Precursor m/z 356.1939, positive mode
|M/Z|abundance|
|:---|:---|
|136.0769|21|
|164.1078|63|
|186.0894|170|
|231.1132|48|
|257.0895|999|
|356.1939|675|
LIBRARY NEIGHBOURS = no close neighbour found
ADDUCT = [M+Na]+
FORMULA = C18H27N3O3
SMILES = C1CCCCC1NC(=O)NC(=O)C(C)Nc1ccccc1OCC
INSTRUMENT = Bruker timsTOF Pro 2
COLLISION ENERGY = 20/40/60 eV combined
CCS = 198.1
